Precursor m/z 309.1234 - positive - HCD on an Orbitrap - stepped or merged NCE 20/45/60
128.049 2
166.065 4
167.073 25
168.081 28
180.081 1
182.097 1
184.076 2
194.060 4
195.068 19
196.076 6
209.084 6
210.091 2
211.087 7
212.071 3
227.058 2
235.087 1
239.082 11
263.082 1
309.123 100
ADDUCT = [M+H]+
FORMULA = C18H16N2O3
RDBE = 12
SMILES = c1ccoc1-c1cc(C(=O)NC2CCOC2)c2ccccc2n1
